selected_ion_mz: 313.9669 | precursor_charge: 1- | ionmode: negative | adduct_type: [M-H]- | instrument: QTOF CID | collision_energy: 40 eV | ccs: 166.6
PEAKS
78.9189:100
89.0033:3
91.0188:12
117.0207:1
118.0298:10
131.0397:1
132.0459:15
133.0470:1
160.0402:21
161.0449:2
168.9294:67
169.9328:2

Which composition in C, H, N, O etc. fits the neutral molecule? C11H10BrNO5. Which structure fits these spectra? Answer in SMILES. O=C(NC(C)C(=O)O)c1cc(Br)c2c(c1)OCO2.
